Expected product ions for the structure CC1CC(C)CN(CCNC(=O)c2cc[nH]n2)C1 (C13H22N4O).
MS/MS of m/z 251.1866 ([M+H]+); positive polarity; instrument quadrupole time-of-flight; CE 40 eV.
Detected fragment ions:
msms = {138.067: (100, "C6H8N3O+"), 94.041: (73, "C4H4N3+"), 95.025: (73, "C4H3N2O+"), 140.144: (8, "C9H18N+"), 114.129: (3, "C7H16N+")}
